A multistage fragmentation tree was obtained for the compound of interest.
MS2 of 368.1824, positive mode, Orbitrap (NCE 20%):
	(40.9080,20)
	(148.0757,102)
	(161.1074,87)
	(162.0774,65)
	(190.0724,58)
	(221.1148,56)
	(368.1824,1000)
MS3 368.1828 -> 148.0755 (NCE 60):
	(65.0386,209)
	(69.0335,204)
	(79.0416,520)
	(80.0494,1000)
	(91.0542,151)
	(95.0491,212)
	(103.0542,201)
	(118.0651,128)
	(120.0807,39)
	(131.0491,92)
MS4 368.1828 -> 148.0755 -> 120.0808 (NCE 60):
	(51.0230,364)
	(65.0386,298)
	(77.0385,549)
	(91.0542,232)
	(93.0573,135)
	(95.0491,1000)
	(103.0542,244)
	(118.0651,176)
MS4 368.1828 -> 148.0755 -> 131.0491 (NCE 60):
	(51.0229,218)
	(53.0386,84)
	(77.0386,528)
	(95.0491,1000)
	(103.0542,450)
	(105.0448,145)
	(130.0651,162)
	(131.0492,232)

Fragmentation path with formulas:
C18H22N7O2+ -(C9H12N6O)-> C9H10NO+ -(CO)-> C8H10N+
C18H22N7O2+ -(C9H12N6O)-> C9H10NO+ -(H3N)-> C9H7O+
{"adduct": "[M+H]+", "formula": "C18H21N7O2", "smiles": "CC(C(=O)N(C)C1CCOC1c1cccnc1)n1cnc2c(N)ncnc21"}
